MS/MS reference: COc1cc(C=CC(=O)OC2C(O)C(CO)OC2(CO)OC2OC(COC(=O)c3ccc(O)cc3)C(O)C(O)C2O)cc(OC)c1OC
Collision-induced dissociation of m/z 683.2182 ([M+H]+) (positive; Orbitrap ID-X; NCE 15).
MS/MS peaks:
121.028 59 C7H5O2+
139.039 35 C7H7O3+
221.081 914 C12H13O4+
283.081 323 C13H15O7+
301.091 27 C13H17O8+
383.133 999 C18H23O9+
